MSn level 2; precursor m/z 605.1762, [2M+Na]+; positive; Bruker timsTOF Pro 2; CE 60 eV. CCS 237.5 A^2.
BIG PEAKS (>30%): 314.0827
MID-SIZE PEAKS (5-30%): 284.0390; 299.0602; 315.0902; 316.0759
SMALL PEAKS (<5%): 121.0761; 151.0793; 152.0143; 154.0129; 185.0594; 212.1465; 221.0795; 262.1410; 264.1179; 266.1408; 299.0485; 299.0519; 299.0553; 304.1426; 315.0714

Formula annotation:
C15H17NO3S
Suggested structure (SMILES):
COc1ccc(OC)c(CNC(=O)Cc2cccs2)c1
